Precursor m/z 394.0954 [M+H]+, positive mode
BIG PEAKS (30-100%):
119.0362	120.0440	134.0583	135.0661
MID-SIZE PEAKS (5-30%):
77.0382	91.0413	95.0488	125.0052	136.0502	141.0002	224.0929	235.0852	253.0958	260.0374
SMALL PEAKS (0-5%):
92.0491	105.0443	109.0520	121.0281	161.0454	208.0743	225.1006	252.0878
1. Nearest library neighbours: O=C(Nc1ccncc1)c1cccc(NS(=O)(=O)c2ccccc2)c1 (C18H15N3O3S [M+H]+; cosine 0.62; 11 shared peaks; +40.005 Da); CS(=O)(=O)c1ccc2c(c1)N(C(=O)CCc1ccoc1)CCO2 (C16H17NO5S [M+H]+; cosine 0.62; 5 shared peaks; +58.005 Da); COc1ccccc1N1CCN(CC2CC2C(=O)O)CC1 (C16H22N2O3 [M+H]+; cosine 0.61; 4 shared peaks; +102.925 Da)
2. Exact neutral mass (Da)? 393.0896
3. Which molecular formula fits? C19H15N5O3S
4. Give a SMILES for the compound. O=C(Nc1nc2ccncc2[nH]1)c1ccc(NS(=O)(=O)c2ccccc2)cc1
5. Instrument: Orbitrap ID-X
6. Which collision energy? NCE 60%
